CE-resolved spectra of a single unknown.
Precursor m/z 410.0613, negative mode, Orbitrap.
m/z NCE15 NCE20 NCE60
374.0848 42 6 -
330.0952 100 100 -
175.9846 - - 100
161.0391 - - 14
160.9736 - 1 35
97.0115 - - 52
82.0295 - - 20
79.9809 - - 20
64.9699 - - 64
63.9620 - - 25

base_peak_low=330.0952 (C13H20N3O3S2-); base_peak_high=175.9846 (C5H6NO2S2-)
adduct	[M+Cl]-
fragments	374.0848 C14H20N3O5S2-, 330.0952 C13H20N3O3S2-, 175.9846 C5H6NO2S2-, 161.0391 C5H9N2O2S-, 160.9736 C5H5O2S2-, 97.0115 C5H5S-, 82.0295 C4H4NO-, 79.9809 H2NO2S-
formula	C14H21N3O5S2
smiles	Cc1sc(C(=O)O)cc1S(=O)(=O)N1CCN(CC(=O)NCC)CC1
